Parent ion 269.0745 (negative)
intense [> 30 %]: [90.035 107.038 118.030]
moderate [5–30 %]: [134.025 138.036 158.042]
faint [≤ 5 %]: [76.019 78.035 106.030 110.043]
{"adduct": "[M-H]-", "candidate_formulas": "C12H12F2N2O3 (+0.7 ppm), C9H13F3N2O4 (-3.6 ppm), C13H19O2PS (-9.5 ppm); 28 CHNOPSFCl formulas within 10 ppm", "formula": "C12H12F2N2O3", "fragments": "118.030 C7H4NO-, 107.038 C6H5NO-, 90.035 C6H4N-", "rdbe": "7", "groups": "amide; lactam; benzene ring", "smiles": "O=C1CCC(C(=O)Nc2ccc(OC(F)F)cc2)N1", "instrument": "Bruker timsTOF Pro 2", "collision_energy": "60 eV", "ccs": "170.4"}
